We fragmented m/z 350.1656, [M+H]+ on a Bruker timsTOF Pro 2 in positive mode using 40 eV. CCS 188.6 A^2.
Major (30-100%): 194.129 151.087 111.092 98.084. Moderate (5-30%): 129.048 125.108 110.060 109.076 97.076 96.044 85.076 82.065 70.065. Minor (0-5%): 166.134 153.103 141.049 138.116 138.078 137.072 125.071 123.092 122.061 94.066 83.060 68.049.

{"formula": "C16H23N5O2S", "smiles": "Cc1cc(CN2CCN(CC(=O)Nc3nc(C)c(C)s3)CC2)on1"}
